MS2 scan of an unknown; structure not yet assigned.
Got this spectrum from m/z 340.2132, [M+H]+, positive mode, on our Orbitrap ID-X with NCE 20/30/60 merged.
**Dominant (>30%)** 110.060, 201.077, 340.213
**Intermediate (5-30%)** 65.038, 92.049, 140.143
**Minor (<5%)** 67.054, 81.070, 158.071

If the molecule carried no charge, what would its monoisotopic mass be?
339.2059
What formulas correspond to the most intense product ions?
201.077 C10H9N4O+, 140.143 C9H18N+, 110.060 C6H8NO+, 92.049 C6H6N+, 65.038 C5H5+
Molecular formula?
C19H25N5O
How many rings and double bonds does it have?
10
What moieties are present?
urea; pyridine; piperidine; pyrazole
What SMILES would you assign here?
CC1CCN(C(=O)Nc2cnn(Cc3ccccn3)c2)CC12CCC2
